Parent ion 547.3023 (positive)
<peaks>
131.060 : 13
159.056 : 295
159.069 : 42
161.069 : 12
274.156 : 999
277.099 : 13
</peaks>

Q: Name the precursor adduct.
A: [2M+H]+
Q: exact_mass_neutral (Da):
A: 273.1477
Q: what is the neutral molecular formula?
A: C15H19N3O2
Q: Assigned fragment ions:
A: 274.156 C15H20N3O2+; 159.056 C9H7N2O+
Q: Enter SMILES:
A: CC1CN(C(=O)c2ccc3c(c2)ncn3C)CCCO1
Q: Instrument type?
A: Bruker timsTOF Pro 2
Q: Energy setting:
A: 60 eV
Q: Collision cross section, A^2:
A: 233.1
